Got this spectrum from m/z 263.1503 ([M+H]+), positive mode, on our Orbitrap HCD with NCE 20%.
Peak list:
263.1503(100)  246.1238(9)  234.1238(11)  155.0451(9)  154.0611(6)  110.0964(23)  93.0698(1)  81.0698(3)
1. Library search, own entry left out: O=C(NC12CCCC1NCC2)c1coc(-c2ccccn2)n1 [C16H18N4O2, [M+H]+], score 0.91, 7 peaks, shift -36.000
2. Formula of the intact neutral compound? C13H18N4O2
3. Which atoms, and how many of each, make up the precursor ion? C13H19N4O2+
4. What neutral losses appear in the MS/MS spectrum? H3N (ammonia) to 246.1238
5. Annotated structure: Cn1cc(C(=O)NC2CCNC23CCC3)ncc1=O
